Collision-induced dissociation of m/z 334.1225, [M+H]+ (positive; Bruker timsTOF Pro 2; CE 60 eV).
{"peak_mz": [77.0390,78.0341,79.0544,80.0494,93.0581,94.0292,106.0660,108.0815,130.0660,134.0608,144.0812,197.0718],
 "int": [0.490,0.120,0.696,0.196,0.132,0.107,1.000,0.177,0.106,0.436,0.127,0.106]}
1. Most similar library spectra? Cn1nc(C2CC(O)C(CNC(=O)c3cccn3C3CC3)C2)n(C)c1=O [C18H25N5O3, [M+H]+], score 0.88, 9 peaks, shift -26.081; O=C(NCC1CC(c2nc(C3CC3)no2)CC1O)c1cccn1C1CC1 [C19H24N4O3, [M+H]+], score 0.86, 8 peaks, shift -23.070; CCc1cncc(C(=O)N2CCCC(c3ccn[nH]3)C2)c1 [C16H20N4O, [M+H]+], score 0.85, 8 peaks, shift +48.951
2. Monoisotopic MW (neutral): 333.1147
3. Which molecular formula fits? C16H19N3O3S
4. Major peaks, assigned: 134.0608 C8H8NO+; 108.0815 C7H10N+; 106.0660 C7H8N+; 80.0494 C5H6N+; 77.0390 C6H5+
5. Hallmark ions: 77.0390 = phenyl
6. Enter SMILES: CNS(=O)(=O)c1ccc(C)c(NC(=O)c2cccn2C2CC2)c1
